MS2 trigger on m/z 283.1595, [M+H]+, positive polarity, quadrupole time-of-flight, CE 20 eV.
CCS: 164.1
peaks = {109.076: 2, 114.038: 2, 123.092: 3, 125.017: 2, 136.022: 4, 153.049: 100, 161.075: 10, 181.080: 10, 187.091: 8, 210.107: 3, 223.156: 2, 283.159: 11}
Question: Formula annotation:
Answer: C13H22N4OS
Question: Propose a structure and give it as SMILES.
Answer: CCn1cc(C2CSCCN2CC(=O)N(C)C)cn1
Question: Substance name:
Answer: 2-[3-(1-ethyl-1H-pyrazol-4-yl)thiomorpholin-4-yl]-N,N-dimethylacetamide
